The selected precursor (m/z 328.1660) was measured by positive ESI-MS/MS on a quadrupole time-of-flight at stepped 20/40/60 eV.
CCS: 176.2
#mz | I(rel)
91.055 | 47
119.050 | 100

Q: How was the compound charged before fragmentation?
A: [M+H]+
Q: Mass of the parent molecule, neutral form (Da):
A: 327.1583
Q: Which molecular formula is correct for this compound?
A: C18H21N3O3
Q: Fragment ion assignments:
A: 119.050 C8H7O+, 91.055 C7H7+
Q: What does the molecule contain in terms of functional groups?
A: amide; benzene ring; morpholine
Q: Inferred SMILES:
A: Cc1ccccc1C(=O)N1CCOC(C)C1c1nc(C2CC2)no1
Q: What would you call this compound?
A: (2R,3S)-3-(3-cyclopropyl-1,2,4-oxadiazol-5-yl)-2-methyl-4-(2-methylbenzoyl)morpholine
